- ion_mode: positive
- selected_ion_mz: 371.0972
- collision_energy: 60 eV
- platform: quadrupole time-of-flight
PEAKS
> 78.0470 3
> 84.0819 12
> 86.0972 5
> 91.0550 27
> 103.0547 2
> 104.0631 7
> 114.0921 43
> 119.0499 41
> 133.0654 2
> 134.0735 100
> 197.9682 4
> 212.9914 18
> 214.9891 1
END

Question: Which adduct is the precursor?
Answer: [M+H]+
Question: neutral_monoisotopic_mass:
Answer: 370.0892
Question: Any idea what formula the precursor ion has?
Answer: C16H24BrN2O3+
Question: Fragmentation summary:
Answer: 212.9914 C9H10BrO+, 134.0735 C9H10O+, 114.0921 C6H12NO+, 91.0550 C7H7+, 84.0819 C5H10N+
Question: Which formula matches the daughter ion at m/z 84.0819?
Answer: C5H10N+
Question: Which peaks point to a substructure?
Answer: 91.0550 = benzyl/tropylium
Question: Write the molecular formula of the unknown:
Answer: C16H23BrN2O3
Question: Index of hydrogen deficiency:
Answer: 6
Question: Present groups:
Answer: amide; methoxy; tertiary amine; benzene ring; morpholine; aryl bromide
Question: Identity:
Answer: N-[1-(3-bromo-4-methoxyphenyl)ethyl]-4-ethylmorpholine-3-carboxamide
Question: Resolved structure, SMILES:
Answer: CCN1CCOCC1C(=O)NC(C)c1ccc(OC)c(Br)c1
